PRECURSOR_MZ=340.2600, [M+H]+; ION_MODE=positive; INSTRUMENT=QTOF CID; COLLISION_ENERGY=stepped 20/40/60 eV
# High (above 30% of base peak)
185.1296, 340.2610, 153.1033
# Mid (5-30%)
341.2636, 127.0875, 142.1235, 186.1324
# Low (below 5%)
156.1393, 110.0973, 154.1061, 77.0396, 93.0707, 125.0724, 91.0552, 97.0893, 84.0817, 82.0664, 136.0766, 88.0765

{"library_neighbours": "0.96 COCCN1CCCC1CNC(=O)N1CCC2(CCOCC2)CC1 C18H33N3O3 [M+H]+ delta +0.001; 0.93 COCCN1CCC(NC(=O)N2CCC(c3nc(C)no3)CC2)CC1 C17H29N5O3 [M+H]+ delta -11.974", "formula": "C18H33N3O3", "groups": "methoxy, tertiary amine, urea, pyrrolidine", "smiles": "CCOC1CC2(CCN(C(=O)NCC3CCCN3CCOC)C2)C1"}
